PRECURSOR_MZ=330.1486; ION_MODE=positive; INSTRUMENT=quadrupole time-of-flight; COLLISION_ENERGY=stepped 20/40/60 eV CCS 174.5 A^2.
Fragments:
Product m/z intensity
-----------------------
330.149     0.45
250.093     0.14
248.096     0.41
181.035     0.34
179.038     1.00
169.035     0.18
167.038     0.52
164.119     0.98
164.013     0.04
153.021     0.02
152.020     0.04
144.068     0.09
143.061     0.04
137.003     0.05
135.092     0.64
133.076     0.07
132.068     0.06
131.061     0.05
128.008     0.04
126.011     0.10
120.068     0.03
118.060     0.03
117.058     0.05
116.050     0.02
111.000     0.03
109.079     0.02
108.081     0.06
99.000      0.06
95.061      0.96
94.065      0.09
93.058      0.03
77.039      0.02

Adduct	[M+H]+
Neutral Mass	329.1407
Precursor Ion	C17H21ClN5+
Fragments	179.038 C9H8ClN2+; 167.038 C8H8ClN2+; 164.119 C9H14N3+; 135.092 C8H11N2+; 95.061 C5H7N2+
Formula	C17H20ClN5
Rdbe	10
Groups	tertiary amine; benzene ring; pyrrolidine; imidazole; pyrazole; aryl chloride
Smiles	Cn1cc(C2CCCN2Cc2nc3cc(Cl)ccc3n2C)cn1
